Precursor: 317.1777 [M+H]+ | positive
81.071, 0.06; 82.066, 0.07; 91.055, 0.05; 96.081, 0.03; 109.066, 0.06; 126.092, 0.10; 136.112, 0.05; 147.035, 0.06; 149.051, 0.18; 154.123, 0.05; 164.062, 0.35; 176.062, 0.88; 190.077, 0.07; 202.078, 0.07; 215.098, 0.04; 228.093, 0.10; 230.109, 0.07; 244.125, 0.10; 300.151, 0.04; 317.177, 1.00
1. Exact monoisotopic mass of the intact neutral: 316.1699
2. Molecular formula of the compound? C17H21FN4O
3. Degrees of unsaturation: 9
4. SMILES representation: NC1CCOC1C1CCN(c2ncnc3c(F)cccc23)CC1
5. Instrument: Bruker timsTOF Pro 2
6. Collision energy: 40 eV
7. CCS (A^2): 174.8
